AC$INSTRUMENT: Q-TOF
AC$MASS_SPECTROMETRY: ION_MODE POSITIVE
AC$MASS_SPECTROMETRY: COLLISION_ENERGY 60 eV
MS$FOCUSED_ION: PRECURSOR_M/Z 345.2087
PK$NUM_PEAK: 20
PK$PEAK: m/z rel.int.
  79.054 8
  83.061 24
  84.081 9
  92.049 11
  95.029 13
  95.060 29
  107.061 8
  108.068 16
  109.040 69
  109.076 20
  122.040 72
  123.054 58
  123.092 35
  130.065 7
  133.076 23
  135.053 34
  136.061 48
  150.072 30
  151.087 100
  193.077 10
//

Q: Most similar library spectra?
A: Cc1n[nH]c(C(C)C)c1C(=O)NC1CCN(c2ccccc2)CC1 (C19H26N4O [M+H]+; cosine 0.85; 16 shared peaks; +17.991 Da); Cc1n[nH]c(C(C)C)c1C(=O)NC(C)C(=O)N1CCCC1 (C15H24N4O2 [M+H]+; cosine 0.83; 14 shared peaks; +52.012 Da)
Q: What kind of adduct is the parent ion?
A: [M+H]+
Q: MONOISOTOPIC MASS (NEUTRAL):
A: 344.2012
Q: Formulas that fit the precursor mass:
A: C19H25FN4O (+0.5 ppm), C19H33FS2 (+1.9 ppm), C18H29FO5 (+4.4 ppm), C20H34Cl2 (-6.8 ppm); 32 CHNOPSFCl formulas within 10 ppm
Q: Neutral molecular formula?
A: C19H25FN4O
Q: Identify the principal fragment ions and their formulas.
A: 151.087 C8H11N2O+; 122.040 C7H5FN+; 109.040 C5H5N2O+
Q: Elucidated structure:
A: Cc1n[nH]c(C(C)C)c1C(=O)N1CCC(Nc2ccccc2F)CC1
